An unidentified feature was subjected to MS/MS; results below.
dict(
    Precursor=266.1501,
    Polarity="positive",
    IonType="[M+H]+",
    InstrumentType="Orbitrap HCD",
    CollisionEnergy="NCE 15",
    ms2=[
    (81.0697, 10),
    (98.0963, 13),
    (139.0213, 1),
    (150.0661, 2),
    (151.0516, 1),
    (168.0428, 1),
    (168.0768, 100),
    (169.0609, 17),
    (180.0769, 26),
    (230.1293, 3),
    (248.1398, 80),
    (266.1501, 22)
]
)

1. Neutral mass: 265.1426
2. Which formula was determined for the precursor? C13H20N3O3+
3. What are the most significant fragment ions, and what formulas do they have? 248.1398 C13H18N3O2+; 180.0769 C8H10N3O2+; 168.0768 C7H10N3O2+
4. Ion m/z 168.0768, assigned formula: C7H10N3O2+
5. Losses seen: H2O (water) to 248.1398
6. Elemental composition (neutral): C13H19N3O3
7. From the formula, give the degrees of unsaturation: 6
8. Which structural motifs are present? amide; alcohol
9. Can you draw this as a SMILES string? Cc1n[nH]c(=O)c(C(=O)NCC2CCCC2O)c1C
